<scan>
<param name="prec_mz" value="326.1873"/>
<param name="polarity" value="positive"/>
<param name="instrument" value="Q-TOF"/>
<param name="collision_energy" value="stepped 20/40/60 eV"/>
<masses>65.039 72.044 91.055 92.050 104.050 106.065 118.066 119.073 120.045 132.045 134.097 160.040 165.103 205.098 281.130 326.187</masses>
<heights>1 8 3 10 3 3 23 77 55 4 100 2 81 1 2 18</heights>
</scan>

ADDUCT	[M+H]+
NEUTRAL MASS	325.1790
PRECURSOR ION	C19H24N3O2+
FRAGMENTS	165.103 C9H13N2O+, 134.097 C9H12N+, 120.045 C7H6NO+, 119.073 C8H9N+, 118.066 C8H8N+
DIAGNOSTIC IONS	91.055 = benzyl/tropylium
FORMULA	C19H23N3O2
RDBE	10
GROUPS	amide, aniline nitrogen, benzene ring
SMILES	c1ccc(NCC(=O)Nc2ccc(C(=O)N(C)C)cc2)c(CC)c1
